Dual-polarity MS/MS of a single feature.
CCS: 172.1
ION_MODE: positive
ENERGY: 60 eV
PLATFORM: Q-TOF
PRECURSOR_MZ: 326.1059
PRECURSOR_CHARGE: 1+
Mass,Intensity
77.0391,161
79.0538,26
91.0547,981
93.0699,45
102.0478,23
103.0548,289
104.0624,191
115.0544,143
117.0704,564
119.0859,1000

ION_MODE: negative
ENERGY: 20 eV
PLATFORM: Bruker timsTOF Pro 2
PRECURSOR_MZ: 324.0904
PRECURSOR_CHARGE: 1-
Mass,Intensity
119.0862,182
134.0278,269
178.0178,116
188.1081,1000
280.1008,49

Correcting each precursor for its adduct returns 325.0986 from 326.1059 as [M+H]+; 325.0977 from 324.0904 as [M-H]-.
What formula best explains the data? C15H19NO5S. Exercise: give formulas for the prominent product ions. from the [M-H]- precursor, 280.1008 C14H18NO3S-; 188.1081 C12H14NO-; 178.0178 C5H8NO4S-; 134.0278 C4H8NO2S-; 119.0862 C9H11-. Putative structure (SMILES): CCc1ccccc1CC(=O)N1CCS(=O)(=O)CC1C(=O)O.
